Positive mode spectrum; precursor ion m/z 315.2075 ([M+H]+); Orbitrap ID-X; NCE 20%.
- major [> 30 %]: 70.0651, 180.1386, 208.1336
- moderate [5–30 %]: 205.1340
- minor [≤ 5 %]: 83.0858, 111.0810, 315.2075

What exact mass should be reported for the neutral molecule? 314.1994
Which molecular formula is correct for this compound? C19H26N2O2
Write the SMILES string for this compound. O=C(NCc1ccccc1)C1CCCN1C(=O)C1CCCCC1
